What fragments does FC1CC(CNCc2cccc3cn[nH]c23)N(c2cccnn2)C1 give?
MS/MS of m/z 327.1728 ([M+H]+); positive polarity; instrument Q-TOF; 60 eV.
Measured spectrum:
#  mass  int  annotation
1  180.093  564  C9H11FN3+
2  160.087  816  C9H10N3+
3  133.073  38
4  131.061  999  C8H7N2+
5  120.056  45  C6H6N3+
6  105.047  31
7  104.050  125
8  103.055  66
9  102.047  22
10  80.050  36  C5H6N+
11  77.039  200  C6H5+
CCS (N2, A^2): 176.4
